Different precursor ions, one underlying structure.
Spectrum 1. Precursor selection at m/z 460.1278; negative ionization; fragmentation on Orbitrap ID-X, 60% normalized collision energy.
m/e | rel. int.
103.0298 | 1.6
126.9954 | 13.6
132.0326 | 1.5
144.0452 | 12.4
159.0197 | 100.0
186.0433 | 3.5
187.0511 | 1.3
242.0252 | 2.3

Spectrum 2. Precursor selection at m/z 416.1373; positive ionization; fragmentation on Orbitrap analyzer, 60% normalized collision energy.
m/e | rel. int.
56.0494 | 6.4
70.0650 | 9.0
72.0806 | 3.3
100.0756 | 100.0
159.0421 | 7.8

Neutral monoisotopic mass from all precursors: 415.1296 from 460.1278 as [M+HCOO]-; 415.1300 from 416.1373 as [M+H]+.
Assigned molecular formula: C21H22ClN3O4. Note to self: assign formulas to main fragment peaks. from the [M+H]+ precursor, 159.0421 C8H5N3O+, 100.0756 C5H10NO+, 72.0806 C4H10N+, 70.0650 C4H8N+, 56.0494 C3H6N+. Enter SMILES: CC(Oc1ccccc1Cl)C(=O)Nc1ccc2onc(CN3CCOCC3)c2c1.
